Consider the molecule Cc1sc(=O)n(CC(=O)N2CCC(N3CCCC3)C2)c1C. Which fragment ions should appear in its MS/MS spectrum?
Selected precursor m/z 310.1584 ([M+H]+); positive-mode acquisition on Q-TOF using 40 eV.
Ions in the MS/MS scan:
87.0269 -- 8, 113.1078 -- 13, 114.0375 -- 79, 124.1128 -- 2, 141.1394 -- 18, 142.0326 -- 100, 170.0282 -- 20, 282.1276 -- 3
